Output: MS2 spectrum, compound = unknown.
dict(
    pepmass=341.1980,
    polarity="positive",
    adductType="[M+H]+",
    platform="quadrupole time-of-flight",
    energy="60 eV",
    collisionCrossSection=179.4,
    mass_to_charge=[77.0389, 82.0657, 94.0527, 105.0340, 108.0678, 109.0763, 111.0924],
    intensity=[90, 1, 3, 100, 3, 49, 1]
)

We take [M+H]+, so the intact neutral weighs 341.1980 - 1.0073 = 340.1907 Da.
Mass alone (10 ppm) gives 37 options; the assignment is C19H24N4O2, error +2.3 ppm, RDBE 10.
Fragment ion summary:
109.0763 C6H9N2+, loss of C13H16N2O2
105.0340 C7H5O+, loss of C12H20N4O; benzoyl
77.0389 C6H5+, loss of C13H20N4O2; phenyl
Substructures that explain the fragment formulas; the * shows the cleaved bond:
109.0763 *Cc1cc(CC)n[nH]1
105.0340 *C(=O)c1ccccc1
77.0389 *c1ccccc1
Identified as CCc1cc(CNC(=O)C2CCN(C(=O)c3ccccc3)CC2)[nH]n1 (molecular formula C19H24N4O2).
